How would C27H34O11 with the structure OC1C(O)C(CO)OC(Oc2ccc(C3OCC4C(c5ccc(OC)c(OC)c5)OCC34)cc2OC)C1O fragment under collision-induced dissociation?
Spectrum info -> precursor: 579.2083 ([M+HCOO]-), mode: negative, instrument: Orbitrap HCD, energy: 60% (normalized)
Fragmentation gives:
44.9978	100	CHO2-
83.0137	4	C4H3O2-
121.0291	74	C7H5O2-
122.0369	10	C7H6O2-
135.0448	6	C8H7O2-
151.0396	6	C8H7O3-
356.1236	45	C20H20O6-
